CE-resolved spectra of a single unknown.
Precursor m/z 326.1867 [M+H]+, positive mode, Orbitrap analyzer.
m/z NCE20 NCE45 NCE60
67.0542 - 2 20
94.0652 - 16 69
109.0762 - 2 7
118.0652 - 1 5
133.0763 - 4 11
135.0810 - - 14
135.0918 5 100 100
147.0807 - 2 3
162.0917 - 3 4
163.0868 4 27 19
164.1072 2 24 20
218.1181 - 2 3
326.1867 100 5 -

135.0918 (C8H11N2+) becomes the base peak at high energy, while 326.1867 (C19H24N3O2+) holds that role at low energy.
fragments	164.1072 C10H14NO+, 163.0868 C9H11N2O+, 135.0918 C8H11N2+, 135.0810 C9H11O+, 133.0763 C8H9N2+, 94.0652 C6H8N+, 67.0542 C5H7+
formula	C19H23N3O2
smiles	COc1ccc2c(c1)CCN(C(=O)C1CCc3nc(C)[nH]c3C1)C2
name	(6-methoxy-3,4-dihydroisoquinolin-2(1H)-yl)(2-methyl-4,5,6,7-tetrahydro-1H-benzo[d]imidazol-5-yl)methanone
